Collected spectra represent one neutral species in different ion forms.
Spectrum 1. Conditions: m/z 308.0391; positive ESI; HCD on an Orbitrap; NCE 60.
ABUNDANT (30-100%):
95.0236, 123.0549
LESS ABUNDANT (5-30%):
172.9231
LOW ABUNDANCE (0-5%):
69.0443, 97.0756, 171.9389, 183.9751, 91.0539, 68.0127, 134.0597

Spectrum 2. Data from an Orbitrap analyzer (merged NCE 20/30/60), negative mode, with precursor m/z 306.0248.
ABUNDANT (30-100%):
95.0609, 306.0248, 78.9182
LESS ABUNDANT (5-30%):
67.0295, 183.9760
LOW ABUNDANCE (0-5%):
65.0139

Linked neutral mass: 307.0318 from 308.0391 as [M+H]+; 307.0321 from 306.0248 as [M-H]-
{"formula": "C13H14BrN3O", "fragments": "from the [M+H]+ precursor, 123.0549 C6H7N2O+; 97.0756 C5H9N2+; 95.0236 C4H3N2O+; 69.0443 C3H5N2+", "smiles": "CCn1cc(C(=O)Nc2ccc(Br)c(C)c2)cn1"}
